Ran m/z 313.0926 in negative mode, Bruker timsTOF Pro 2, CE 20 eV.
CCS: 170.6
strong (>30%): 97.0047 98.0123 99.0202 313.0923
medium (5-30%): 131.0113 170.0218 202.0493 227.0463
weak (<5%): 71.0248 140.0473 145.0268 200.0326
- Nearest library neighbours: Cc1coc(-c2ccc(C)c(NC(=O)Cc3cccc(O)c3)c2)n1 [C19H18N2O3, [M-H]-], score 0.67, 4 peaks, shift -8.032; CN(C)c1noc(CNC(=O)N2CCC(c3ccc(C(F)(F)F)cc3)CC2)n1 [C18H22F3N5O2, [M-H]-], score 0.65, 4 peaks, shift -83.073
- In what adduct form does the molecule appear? [M-H]-
- Neutral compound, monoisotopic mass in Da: 314.0991
- Which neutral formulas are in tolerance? C13H13F3N4O2 (+2.6 ppm), C11H10N10O2 (+3.4 ppm), C8H16F2N6O3S (+8.3 ppm); 53 CHNOPSFCl formulas within 10 ppm
- MolecularFormula: C13H13F3N4O2
- Annotate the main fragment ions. 202.0493 C9H7F3NO-; 170.0218 C8H3F3N-; 131.0113 C6H2F3-
- Which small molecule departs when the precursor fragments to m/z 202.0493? C4H5N3O
- Translate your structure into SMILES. Cc1noc(CNC(=O)N(C)Cc2cc(F)c(F)c(F)c2)n1
